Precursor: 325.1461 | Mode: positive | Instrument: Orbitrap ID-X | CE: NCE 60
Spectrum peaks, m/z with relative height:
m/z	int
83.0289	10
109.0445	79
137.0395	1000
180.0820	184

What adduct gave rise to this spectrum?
[M+H]+
Molecule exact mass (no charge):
324.1386
What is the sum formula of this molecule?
C18H17FN4O
Identify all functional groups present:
amide, benzene ring, aryl fluoride
Please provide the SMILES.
Cc1cccc(C(=O)NCCn2cc(-c3ccccc3)nn2)c1F
